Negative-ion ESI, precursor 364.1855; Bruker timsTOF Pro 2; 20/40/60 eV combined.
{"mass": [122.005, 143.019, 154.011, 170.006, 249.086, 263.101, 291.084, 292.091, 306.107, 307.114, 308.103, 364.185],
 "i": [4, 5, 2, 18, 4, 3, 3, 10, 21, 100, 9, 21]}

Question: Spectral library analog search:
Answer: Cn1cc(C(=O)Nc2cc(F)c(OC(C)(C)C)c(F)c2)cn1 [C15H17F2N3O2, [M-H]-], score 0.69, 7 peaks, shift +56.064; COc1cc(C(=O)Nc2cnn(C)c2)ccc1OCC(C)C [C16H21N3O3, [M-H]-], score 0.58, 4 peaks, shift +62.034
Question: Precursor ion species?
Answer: [M-H]-
Question: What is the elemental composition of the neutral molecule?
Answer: C19H25F2N3O2
Question: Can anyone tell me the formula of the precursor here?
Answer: C19H24F2N3O2-
Question: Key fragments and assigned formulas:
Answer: 307.114 C15H15F2N3O2-, 306.107 C15H14F2N3O2-, 292.091 C14H12F2N3O2-, 170.006 C7H2F2NO2-, 143.019 C6H3F2NO-
Question: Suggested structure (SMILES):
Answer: c1(OC(C)(C)C)c(F)cc(NC(=O)c2cn(C)nc2C(C)(C)C)cc1F
Question: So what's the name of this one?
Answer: N-[4-(tert-butoxy)-3,5-difluorophenyl]-3-tert-butyl-1-methyl-1H-pyrazole-4-carboxamide
